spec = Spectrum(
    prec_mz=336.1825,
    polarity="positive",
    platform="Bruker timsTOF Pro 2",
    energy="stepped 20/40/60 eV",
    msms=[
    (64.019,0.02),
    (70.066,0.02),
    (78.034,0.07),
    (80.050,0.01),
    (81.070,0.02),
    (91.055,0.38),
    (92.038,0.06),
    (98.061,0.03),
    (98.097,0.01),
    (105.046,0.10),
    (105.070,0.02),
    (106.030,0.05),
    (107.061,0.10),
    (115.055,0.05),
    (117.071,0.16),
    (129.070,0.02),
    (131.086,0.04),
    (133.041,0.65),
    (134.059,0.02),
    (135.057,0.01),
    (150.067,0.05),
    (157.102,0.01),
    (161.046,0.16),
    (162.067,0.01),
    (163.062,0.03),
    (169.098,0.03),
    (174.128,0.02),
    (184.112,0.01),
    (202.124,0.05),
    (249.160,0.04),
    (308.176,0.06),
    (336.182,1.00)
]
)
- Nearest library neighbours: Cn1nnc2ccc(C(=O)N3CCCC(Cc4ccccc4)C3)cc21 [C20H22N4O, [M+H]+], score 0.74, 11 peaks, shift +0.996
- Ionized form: [M+H]+
- Which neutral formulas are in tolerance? C16H22FN5O2 (-1.6 ppm), C19H21N5O (+1.8 ppm), C18H26ClN3O (-3.6 ppm), C13H23F2N5O3 (-5.0 ppm); 28 CHNOPSFCl formulas within 10 ppm
- Elemental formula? C19H21N5O
- Assign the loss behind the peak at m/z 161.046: C12H17N
- Substructure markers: 91.055 = benzyl/tropylium
- Give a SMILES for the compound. O=C(c1cnc2c(c1)nnn2C)N1CCCC1CCc1ccccc1
